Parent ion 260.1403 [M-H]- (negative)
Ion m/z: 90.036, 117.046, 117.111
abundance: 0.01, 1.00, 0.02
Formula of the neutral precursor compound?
C14H19N3O2
Elucidated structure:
CC(C)CC(CO)NC(=O)c1nc2ccccc2[nH]1
Instrument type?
Bruker timsTOF Pro 2
CE:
40 eV
CCS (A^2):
167.1
